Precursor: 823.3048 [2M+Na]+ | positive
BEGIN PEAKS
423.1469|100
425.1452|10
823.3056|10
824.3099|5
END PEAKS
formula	C20H24N4O3S
precursor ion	C40H48N8NaO6S2+
instrument	Bruker timsTOF Pro 2
collision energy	20 eV
ccs	286.3
